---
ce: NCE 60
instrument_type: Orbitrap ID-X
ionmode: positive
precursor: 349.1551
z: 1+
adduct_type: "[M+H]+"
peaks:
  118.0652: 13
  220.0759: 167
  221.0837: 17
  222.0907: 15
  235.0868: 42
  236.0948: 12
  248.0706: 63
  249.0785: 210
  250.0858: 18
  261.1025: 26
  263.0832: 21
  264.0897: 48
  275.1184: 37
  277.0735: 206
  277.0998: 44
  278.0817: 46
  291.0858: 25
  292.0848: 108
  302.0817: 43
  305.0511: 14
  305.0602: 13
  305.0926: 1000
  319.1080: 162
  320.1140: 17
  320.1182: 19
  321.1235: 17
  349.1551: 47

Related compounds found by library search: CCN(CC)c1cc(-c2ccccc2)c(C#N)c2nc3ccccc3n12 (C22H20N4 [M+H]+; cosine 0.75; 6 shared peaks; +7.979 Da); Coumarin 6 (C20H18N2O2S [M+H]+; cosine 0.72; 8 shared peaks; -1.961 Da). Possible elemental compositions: C10H25FN4O6S (-0.2 ppm), C14H25F4O3P (+0.2 ppm), C14H20N8OS (-0.7 ppm), C21H20N2O3 (+1.2 ppm), C18H27ClF2S (-3.4 ppm); 34 CHNOPSFCl formulas within 5 ppm. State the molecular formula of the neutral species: C21H20N2O3. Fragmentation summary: 319.1080 C19H15N2O3+, 305.0926 C18H13N2O3+, 277.0735 C17H11NO3+, 249.0785 C16H11NO2+, 220.0759 C15H10NO+. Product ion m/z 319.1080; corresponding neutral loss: C2H6. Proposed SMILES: CCN(CC)c1cc2oc(=O)c(-c3nc4ccccc4o3)cc2cc1C. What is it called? EMI56.
